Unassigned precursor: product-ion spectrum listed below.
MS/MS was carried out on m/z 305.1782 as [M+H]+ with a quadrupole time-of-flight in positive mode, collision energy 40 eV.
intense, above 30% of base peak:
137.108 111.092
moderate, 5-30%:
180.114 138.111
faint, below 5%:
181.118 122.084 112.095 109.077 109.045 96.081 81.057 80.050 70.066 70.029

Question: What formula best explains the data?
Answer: C16H21FN4O
Question: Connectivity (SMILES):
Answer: Cc1nn(C)c(C)c1C(C)NC(=O)NCc1cccc(F)c1
